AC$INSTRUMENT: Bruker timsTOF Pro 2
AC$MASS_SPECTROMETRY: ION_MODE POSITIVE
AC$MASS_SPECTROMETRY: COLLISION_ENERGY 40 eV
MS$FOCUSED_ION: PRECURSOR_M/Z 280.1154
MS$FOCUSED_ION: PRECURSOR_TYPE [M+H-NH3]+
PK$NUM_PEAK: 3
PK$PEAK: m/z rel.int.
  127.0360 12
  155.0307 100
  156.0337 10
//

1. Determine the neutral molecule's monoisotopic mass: 296.1336
2. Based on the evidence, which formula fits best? C15H18F2N2O2
3. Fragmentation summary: 155.0307 C8H5F2O+, 127.0360 C7H5F2+
4. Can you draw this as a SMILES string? Cc1cc(C(=O)N(C)C2(C(N)=O)CCCC2)c(F)cc1F
